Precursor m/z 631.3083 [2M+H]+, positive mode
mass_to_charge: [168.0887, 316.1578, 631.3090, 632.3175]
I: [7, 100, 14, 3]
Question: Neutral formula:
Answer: C16H18FN5O
Question: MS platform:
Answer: Bruker timsTOF Pro 2
Question: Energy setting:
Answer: 20 eV
Question: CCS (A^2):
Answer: 263.6
